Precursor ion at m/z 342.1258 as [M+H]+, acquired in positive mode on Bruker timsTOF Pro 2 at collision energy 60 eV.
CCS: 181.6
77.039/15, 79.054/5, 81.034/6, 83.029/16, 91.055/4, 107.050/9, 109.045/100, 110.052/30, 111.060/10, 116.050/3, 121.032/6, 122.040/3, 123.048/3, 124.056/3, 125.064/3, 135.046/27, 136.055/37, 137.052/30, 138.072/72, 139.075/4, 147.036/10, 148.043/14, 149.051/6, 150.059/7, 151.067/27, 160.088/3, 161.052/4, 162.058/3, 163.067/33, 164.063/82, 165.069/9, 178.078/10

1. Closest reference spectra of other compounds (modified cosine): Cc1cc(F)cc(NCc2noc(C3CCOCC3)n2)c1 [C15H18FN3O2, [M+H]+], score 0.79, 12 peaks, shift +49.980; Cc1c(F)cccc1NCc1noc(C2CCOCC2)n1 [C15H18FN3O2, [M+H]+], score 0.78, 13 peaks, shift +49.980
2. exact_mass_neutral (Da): 341.1176
3. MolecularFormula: C18H16FN3O3
4. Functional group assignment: aniline nitrogen; benzene ring; aryl fluoride
5. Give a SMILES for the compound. Cc1cc(NCc2noc(C3COc4ccccc4O3)n2)ccc1F
